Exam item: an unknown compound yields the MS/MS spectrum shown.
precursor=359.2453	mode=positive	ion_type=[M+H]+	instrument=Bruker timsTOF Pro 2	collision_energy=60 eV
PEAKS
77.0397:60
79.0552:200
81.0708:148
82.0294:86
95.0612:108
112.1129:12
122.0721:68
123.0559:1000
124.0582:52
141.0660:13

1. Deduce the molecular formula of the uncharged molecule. C20H30N4O2
2. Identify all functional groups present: amide, imidazole
3. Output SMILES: Cc1nc(C(=O)N2CC(C)CN(C(=O)C3(C4CC4)CC3)CC2C)c(C)[nH]1
